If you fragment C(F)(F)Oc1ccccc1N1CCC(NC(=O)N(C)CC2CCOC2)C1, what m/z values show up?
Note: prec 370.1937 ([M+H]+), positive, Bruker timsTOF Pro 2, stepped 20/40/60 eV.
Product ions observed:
83.0500;11 <C5H7O+>,116.1075;9 <C6H14NO+>,144.0815;4,152.0513;3,170.0604;3 <C11H8NO+>,172.0765;12,192.0827;3,212.0889;18 <C11H12F2NO+>,215.0824;3,235.0886;39,255.0949;100 <C12H13F2N2O2+>,370.1942;91 <C18H26F2N3O3+>
